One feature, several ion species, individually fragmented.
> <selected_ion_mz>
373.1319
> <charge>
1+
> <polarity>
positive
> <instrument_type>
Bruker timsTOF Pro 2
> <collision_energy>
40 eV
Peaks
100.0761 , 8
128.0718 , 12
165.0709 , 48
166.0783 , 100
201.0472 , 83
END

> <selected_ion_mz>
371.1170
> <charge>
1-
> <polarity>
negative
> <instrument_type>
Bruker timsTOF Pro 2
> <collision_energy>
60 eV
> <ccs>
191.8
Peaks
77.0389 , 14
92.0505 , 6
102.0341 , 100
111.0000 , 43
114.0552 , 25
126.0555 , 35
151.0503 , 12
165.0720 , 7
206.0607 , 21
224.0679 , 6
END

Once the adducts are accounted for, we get 372.1246 from 373.1319 as [M+H]+; 372.1243 from 371.1170 as [M-H]-.
Give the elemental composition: C20H21ClN2O3. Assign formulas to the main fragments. from the [M+H]+ precursor, 201.0472 C13H10Cl+, 166.0783 C13H10+, 165.0709 C13H9+, 128.0718 C6H10NO2+, 100.0761 C5H10NO+. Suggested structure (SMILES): O=C(CN1CCCC1C(=O)O)NC(c1ccccc1)c1cccc(Cl)c1.
